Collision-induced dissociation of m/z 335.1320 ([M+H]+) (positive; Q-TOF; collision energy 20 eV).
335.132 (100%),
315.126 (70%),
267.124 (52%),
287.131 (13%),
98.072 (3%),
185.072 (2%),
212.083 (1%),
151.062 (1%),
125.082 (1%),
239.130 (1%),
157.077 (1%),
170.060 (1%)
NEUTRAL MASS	334.1241
CANDIDATE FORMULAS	C11H22N6O2S2 (+0.5 ppm), C16H16F2N4O2 (+1.8 ppm), C9H13F3N10O (+6.4 ppm); 68 CHNOPSFCl formulas within 10 ppm
FORMULA	C16H16F2N4O2
SMILES	O=C(C1CC1c1ccc(OC(F)F)cc1)N1CCn2ncnc2C1
NAME	rac-7-[(1R,2R)-2-[4-(difluoromethoxy)phenyl]cyclopropanecarbonyl]-5H,6H,7H,8H-[1,2,4]triazolo[1,5-a]pyrazine
